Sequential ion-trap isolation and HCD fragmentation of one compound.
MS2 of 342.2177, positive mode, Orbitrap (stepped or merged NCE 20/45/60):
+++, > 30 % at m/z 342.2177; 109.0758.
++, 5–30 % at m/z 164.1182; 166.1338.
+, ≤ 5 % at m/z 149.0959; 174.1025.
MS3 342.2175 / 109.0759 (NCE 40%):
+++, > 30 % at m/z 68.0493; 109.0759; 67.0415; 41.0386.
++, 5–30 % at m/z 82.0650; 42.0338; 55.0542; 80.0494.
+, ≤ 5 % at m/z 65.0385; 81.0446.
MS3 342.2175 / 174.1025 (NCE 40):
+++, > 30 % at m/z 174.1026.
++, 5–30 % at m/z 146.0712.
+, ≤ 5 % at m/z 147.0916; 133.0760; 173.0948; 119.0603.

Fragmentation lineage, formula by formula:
C20H28N3O2+, minus C14H19NO2 gives C6H9N2+
C20H28N3O2+, minus C10H16O2 gives C10H12N3+
1. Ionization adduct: [M+H]+
2. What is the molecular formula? C20H27N3O2
3. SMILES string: CC(C)c1ccc(OCC(=O)N2CCC(c3cncn3C)CC2)cc1
